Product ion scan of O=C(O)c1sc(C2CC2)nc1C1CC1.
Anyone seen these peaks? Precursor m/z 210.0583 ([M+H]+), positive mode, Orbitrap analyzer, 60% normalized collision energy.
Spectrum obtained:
43.0177 7
44.9792 30
53.0383 65
55.0539 7
58.9947 11
65.0382 30
68.0491 19
68.9790 28
70.9946 12
81.0331 5
84.0025 4
85.0103 26
97.0102 100
98.0055 5
130.0648 14
131.0725 5
